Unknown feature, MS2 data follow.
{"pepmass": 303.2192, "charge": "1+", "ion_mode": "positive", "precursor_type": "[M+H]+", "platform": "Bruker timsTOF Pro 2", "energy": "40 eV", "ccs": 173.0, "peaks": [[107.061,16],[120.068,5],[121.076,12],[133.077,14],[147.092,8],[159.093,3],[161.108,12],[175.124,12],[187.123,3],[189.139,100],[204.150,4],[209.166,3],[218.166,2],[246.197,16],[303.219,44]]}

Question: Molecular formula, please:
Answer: C17H26N4O
Question: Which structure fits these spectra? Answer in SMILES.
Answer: CN(CCC1CCN(c2ccncc2)CC1)C1CCNC1=O
